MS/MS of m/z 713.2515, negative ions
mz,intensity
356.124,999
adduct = [2M-H]-
formula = C16H18F3N3O3
instrument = Bruker timsTOF Pro 2
collision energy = 20 eV
ccs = 251.6
